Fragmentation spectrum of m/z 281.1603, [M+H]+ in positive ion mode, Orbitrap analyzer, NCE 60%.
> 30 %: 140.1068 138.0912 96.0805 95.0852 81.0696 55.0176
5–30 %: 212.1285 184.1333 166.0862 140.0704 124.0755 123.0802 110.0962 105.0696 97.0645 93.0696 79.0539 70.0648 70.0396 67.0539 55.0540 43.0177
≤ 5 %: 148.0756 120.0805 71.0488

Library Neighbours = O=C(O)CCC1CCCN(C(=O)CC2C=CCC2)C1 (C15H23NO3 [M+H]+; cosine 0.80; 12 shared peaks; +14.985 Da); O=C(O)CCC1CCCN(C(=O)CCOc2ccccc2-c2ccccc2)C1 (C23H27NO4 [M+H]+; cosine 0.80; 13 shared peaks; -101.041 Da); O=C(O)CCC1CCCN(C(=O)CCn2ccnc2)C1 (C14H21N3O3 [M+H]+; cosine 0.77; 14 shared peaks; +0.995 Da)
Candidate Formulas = C8H21ClN8O (+1.2 ppm), C13H20N4O3 (-1.8 ppm), C12H24O7 (+2.9 ppm); 6 CHNOPSFCl formulas within 5 ppm
Formula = C13H20N4O3
Smiles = O=C(O)CCC1CCCN(C(=O)CCn2cncn2)C1
